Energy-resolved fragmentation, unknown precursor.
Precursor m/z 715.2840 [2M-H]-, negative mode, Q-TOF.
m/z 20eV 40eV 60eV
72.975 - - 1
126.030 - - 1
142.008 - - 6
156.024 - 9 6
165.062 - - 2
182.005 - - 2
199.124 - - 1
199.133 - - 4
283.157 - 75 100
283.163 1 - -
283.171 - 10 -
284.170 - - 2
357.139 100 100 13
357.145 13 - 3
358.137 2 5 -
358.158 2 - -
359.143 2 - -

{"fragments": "357.139 C18H21N4O2S-", "formula": "C18H22N4O2S", "smiles": "CC(NC(=O)CSc1nc(N)cc(=O)[nH]1)c1ccc2c(c1)CCCC2"}
